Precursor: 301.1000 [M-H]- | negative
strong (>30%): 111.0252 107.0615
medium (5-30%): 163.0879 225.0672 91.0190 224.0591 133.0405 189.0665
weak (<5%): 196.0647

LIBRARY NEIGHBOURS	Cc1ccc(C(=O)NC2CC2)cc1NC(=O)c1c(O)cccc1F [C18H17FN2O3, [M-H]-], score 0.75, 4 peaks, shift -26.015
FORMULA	C16H15FN2O3
SMILES	CCC(=O)Nc1cccc(NC(=O)c2ccc(O)cc2F)c1
INSTRUMENT	Bruker timsTOF Pro 2
COLLISION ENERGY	40 eV
CCS	177.1
